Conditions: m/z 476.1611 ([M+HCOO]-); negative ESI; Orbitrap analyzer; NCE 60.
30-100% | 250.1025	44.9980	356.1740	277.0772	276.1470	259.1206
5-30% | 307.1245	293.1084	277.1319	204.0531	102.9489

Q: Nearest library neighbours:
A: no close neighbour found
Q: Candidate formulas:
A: C11H27FN9O4PS (+0.1 ppm), C20H25N5O4S (+0.4 ppm), C11H24F6N7O2P (-1.0 ppm), C17H29ClF3N3O2S (+1.8 ppm); 83 CHNOPSFCl formulas within 5 ppm
Q: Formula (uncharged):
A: C20H25N5O4S
Q: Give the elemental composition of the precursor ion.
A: C21H26N5O6S-
Q: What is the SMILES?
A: Cn1c(=O)c2c(SCC(=O)NCc3ccco3)nc(CC(C)(C)C)nc2n(C)c1=O
